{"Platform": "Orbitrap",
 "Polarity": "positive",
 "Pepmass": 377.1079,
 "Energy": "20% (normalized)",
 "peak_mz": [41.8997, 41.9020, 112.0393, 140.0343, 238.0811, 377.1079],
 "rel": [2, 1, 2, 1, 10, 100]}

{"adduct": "[M+H]+", "neutral_mass": "376.1005", "precursor_ion": "C17H18FN4O3S+", "fragments": "238.0811 C11H13FN3S+", "formula": "C17H17FN4O3S", "rdbe": "11", "groups": "amide, imide, benzene ring, piperazine, thiazole, aryl fluoride", "smiles": "O=C(CN1C(=O)CCC1=O)N1CCN(c2nc3c(F)cccc3s2)CC1"}
